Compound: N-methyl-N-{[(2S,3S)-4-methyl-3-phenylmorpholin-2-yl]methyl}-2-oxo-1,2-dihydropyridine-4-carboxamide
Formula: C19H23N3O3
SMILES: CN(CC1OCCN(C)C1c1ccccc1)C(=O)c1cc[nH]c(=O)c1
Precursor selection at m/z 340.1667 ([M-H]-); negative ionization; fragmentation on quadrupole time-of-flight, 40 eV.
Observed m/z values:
Small peaks [<5%]: 149.037 [C7H5N2O2-], 150.058 [C8H8NO2-], 163.050, 178.037, 267.112. Mid-size peaks [5-30%]: 94.030 [C5H4NO-], 151.052 [C7H7N2O2-], 162.045 [C8H6N2O2-], 175.052 [C9H7N2O2-], 209.082, 265.098 [C16H13N2O2-]. Big peaks [>30%]: 340.168 [C19H22N3O3-].
